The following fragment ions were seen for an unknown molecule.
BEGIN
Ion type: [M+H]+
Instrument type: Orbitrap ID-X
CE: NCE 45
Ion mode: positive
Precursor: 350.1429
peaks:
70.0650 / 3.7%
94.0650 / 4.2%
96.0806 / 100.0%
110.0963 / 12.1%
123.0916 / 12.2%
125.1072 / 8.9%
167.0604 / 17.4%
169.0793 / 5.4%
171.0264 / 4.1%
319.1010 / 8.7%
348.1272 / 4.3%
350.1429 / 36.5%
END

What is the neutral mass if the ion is [M+H]+? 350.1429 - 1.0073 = 349.1356 Da.
Against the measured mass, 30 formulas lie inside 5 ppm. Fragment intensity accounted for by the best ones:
C17H21FN3O2P +0.2 ppm, 95%
C18H21ClFN3O -0.3 ppm, 98%
C19H19N5S -1.4 ppm, 100%
C16H17F2N5O2 +1.7 ppm, 90%
C16H20FN5OS -4.7 ppm, 93%
Selected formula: C19H19N5S (error -1.4 ppm, RDBE 13).
Fragment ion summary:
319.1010 C18H15N4S+, loss of methylamine (CH5N)
96.0806 C6H10N+, loss of C13H10N4S
70.0650 C4H8N+, loss of C15H12N4S
Our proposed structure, c1(-c2nn3c(C4CCN(C)CC4)nnc3s2)ccc2ccccc2c1, matches the formula C19H19N5S.
